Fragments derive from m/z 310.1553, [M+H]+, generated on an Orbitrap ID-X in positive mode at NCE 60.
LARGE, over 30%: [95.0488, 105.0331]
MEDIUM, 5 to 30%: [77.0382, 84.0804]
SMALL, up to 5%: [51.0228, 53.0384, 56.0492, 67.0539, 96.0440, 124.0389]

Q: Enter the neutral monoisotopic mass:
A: 309.1477
Q: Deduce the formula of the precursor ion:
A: C18H20N3O2+
Q: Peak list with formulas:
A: 105.0331 C7H5O+, 96.0440 C5H6NO+, 95.0488 C6H7O+, 84.0804 C5H10N+, 77.0382 C6H5+
Q: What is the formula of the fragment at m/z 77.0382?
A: C6H5+
Q: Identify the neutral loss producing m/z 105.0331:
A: C11H15N3O
Q: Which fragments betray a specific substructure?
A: 105.0331 = benzoyl; 84.0804 = tetrahydropyridinium (piperidine type); 77.0382 = phenyl
Q: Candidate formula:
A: C18H19N3O2
Q: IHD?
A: 11
Q: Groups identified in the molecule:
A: amide; benzene ring; pyridine; piperidine
Q: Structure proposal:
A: O=C(NC1CCCN(C(=O)c2ccccc2)C1)c1ccccn1
